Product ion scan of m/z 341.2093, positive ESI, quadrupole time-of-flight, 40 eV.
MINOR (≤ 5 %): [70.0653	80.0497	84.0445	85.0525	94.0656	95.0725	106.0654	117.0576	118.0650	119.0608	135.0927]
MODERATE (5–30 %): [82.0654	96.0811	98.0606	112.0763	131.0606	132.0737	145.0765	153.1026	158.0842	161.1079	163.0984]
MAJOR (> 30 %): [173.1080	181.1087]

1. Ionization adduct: [M+H]+
2. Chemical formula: C18H24N6O
3. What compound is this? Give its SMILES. CCCn1c(CN2CCC(O)(Cn3ccnn3)C2)nc2ccccc21
